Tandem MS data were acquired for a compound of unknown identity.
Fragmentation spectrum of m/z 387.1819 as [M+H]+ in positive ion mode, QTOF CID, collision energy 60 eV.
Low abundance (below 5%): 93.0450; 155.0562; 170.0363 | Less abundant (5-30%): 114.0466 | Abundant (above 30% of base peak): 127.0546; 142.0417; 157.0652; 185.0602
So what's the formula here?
C23H22N4O2
Output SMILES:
COc1ccc(C(=O)N2CCC(c3nnc4ccccn34)CC2)c2ccccc12
